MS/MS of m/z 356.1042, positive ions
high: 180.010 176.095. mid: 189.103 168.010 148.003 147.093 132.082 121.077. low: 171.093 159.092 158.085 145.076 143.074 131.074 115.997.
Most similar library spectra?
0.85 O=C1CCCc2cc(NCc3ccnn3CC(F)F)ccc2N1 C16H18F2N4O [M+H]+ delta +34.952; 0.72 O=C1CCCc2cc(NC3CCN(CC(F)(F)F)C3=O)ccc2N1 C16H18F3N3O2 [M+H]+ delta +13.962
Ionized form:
[M+H]+
Composition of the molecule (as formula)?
C16H16F3N3OS
Report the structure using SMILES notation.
O=C1CCCc2cc(NCc3cnc(CC(F)(F)F)s3)ccc2N1
Instrument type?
Bruker timsTOF Pro 2
Which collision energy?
40 eV
CCS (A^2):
205.6
